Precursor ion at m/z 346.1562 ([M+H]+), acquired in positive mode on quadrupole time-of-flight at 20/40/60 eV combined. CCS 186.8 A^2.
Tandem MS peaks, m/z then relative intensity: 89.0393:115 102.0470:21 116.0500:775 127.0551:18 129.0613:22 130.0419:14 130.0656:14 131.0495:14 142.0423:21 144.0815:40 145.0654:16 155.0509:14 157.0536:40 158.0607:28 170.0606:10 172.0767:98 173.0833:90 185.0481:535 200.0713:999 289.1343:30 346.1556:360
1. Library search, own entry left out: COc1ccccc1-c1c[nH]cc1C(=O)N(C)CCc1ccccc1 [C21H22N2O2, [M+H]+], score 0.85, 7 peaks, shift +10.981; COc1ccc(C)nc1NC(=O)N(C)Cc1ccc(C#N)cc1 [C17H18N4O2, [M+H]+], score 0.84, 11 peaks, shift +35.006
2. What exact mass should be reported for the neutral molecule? 345.1477
3. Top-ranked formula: C21H19N3O2
4. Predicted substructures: amide; methoxy; nitrile; benzene ring
5. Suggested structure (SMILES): [nH]1cc(C(=O)N(C)Cc2ccc(C#N)cc2)c(-c2ccccc2OC)c1
